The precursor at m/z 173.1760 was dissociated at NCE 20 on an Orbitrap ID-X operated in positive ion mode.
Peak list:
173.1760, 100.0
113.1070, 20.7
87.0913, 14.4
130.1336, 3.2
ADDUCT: [M+H]+
CANDIDATE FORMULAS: C8H20N4 (-0.4 ppm)
FORMULA: C8H20N4
CLASS: Organic nitrogen compounds > Organonitrogen compounds > Amines
SMILES: C1CNCCNCCNCCN1
NAME: Cyclen
